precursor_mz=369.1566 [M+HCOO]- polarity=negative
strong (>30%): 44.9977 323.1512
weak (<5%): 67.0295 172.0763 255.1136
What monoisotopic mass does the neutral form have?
324.1586
So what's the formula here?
C18H20N4O2
Unsaturation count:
11
Which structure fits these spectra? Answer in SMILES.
Cc1ccc(-c2cc(CC(=O)NCCCn3ccnc3)no2)cc1
MS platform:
Orbitrap ID-X
CE:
20% (normalized)
